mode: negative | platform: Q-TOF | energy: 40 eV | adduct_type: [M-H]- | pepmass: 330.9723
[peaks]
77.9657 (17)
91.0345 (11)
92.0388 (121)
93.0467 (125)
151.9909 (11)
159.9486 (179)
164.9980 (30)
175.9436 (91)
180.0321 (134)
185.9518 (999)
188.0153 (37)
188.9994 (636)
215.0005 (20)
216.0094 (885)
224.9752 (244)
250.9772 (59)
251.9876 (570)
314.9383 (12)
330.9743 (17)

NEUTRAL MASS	331.9789
PRECURSOR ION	C12H9Cl2N2O3S-
FRAGMENTS	251.9876 C11H7ClNO2S-; 159.9486 C6H2Cl2O-; 93.0467 C5H5N2-; 92.0388 C5H4N2-
FORMULA	C12H10Cl2N2O3S
SMILES	COc1c(S(=O)(=O)Nc2cccnc2)ccc(Cl)c1Cl
NAME	3,4-dichloro-2-methoxy-N-(pyridin-3-yl)benzene-1-sulfonamide
